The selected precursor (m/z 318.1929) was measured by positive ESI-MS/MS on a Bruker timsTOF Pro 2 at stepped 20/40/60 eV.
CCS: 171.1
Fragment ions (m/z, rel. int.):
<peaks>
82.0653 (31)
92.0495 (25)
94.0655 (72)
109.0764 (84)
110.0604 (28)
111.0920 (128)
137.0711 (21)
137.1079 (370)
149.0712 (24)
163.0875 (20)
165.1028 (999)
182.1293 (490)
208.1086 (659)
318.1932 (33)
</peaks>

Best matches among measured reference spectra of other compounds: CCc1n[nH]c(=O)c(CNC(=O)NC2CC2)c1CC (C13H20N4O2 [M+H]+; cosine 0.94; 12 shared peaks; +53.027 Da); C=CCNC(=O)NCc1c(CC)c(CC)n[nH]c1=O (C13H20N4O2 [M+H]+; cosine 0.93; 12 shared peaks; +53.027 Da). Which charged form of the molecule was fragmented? [M+H]+. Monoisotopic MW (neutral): 317.1852. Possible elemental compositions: C16H23N5O2 (+1.4 ppm), C13H24FN5O3 (-2.2 ppm), C11H24ClN9 (+4.1 ppm); 15 CHNOPSFCl formulas within 10 ppm. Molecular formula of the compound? C16H23N5O2. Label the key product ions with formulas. 208.1086 C10H14N3O2+, 182.1293 C9H16N3O+, 165.1028 C9H13N2O+. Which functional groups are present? urea. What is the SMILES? CCc1n[nH]c(=O)c(CNC(=O)NCCn2cccc2)c1CC.
